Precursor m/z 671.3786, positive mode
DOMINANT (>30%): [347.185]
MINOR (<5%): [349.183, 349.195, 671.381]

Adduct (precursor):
[2M+Na]+
Formula:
C19H24N4O
Instrument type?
Bruker timsTOF Pro 2
Which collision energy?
stepped 20/40/60 eV
CCS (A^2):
275.6
